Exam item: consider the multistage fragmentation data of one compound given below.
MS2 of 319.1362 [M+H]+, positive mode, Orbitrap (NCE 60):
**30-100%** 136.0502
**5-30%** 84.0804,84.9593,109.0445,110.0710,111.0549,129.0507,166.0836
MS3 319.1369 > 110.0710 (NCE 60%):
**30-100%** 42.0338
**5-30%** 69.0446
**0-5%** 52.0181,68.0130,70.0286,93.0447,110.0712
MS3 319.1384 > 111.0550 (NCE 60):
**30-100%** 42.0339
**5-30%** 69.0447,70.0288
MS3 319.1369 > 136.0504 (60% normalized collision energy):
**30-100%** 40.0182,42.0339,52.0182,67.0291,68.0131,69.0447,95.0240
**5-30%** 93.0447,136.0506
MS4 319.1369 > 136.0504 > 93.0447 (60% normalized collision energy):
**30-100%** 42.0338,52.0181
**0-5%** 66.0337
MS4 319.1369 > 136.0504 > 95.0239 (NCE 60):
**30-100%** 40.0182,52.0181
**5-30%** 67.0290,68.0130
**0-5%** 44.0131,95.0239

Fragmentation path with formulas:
C13H18F3N4O2+ -(C8H10F3NO2)-> C5H8N3+
C13H18F3N4O2+ -(C8H11F3N2O)-> C5H7N2O+
C13H18F3N4O2+ -(C7H12F3NO)-> C6H6N3O+ -(CHNO)-> C5H5N2+
C13H18F3N4O2+ -(C7H12F3NO)-> C6H6N3O+ -(C2H3N)-> C4H3N2O+
Q: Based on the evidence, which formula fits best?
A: C13H17F3N4O2
Q: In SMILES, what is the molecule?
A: Cc1nccc(NC(=O)N2CCCC(O)(C(F)(F)F)CC2)n1
